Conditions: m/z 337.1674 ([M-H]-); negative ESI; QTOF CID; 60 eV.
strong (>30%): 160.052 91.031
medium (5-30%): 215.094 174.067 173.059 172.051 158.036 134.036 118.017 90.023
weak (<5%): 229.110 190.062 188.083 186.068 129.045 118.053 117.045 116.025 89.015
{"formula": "C19H22N4O2", "smiles": "N1(Cc2ccccc2)CCC(CO)C(NC(=O)c2cc(C#N)c[nH]2)C1", "name": "N-[1-benzyl-4-(hydroxymethyl)piperidin-3-yl]-4-cyano-1H-pyrrole-2-carboxamide"}
